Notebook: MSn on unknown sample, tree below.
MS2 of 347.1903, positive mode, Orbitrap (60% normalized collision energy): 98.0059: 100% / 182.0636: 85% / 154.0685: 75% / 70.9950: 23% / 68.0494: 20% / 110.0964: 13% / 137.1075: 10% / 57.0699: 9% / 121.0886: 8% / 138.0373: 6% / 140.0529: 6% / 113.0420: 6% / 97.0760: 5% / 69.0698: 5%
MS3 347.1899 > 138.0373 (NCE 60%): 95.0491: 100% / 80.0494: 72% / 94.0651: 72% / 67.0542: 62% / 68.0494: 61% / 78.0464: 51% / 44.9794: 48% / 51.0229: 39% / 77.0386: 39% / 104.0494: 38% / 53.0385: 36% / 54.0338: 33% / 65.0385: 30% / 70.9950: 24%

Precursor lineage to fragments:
C18H27N4OS+ -(C11H19N3O)-> C7H8NS+
{"adduct": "[M+H]+", "formula": "C18H26N4OS", "smiles": "Cc1nc(C(C)(C)C)sc1C(=O)N(C)Cc1cnc(C(C)C)nc1"}
